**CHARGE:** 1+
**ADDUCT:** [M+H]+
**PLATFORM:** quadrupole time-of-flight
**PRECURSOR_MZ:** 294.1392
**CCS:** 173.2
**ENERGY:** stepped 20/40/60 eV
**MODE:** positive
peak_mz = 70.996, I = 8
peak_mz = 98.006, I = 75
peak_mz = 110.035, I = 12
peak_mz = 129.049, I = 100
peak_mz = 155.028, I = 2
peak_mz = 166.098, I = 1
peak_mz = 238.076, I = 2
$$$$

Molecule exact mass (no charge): 293.1310. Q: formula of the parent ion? C13H20N5OS+. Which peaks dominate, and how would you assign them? 129.049 C5H9N2S+, 110.035 C4H4N3O+, 98.006 C4H4NS+. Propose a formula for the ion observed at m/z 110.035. C4H4N3O+. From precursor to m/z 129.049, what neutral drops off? C8H11N3O. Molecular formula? C13H19N5OS. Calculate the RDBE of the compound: 7. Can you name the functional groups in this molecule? urea; pyrazole; thiazole. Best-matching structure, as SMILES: CN(Cc1cscn1)C(=O)Nc1cnn(C(C)(C)C)c1.
